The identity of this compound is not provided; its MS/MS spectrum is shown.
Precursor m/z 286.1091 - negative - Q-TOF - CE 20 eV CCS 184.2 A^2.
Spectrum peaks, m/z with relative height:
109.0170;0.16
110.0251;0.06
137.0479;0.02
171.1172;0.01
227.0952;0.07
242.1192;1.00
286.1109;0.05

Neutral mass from [M-H]-: 286.1091 + 1.0073 = 287.1164 Da.
30 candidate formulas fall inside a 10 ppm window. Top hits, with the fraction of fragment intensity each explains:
C9H17N7O2S -0.2 ppm, 99%
C13H18FNO5 -1.8 ppm, 100%
C16H17NO4 +2.2 ppm, 100%
C11H18ClN5O2 +5.1 ppm, 99%
Result: C16H17NO4 (+2.2 ppm, RDBE 9). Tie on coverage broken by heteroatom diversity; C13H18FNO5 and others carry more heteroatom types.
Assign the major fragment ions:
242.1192 C15H16NO2-, loss of carbon dioxide (CO2)
227.0952 C14H13NO2-, loss of C2H3O2
110.0251 C5H4NO2-, loss of C11H12O2
109.0170 C5H3NO2-, loss of C11H13O2
With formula C16H17NO4, the structure that explains the spectrum is Cc1cccc(C(C)(C)NC(=O)c2cc(C(=O)O)co2)c1.
